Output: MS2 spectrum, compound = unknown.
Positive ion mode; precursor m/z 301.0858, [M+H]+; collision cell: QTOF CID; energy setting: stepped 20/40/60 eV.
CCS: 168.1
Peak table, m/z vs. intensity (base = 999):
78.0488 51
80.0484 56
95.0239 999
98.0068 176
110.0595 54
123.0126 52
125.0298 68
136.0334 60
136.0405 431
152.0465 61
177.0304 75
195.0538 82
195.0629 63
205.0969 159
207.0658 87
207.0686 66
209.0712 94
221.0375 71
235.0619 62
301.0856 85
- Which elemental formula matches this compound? C15H13ClN4O
- Propose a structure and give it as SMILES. c1cc(Cl)c2cc3n(c2c1)CCN(C(=O)c1cn[nH]c1)C3
